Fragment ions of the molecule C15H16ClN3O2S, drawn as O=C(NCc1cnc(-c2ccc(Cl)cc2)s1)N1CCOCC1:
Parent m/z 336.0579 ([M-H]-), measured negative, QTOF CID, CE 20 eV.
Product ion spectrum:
111.986 (6); 193.984 (100) "C9H5ClNS-"; 199.055 (27); 248.990 (10) "C11H6ClN2OS-"; 336.058 (26) "C15H15ClN3O2S-"
Ion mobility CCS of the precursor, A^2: 183.9
